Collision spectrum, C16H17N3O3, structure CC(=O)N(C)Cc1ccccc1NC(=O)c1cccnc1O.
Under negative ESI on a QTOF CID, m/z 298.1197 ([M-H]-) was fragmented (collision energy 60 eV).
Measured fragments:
m/z Int. annotation
72.0461 288 C3H6NO-
92.0134 24 C5H2NO-
92.0502 65 C6H6N-
94.0306 1000 C5H4NO-
119.0241 21 C6H3N2O-
151.0500 29
197.0710 23 C12H9N2O-
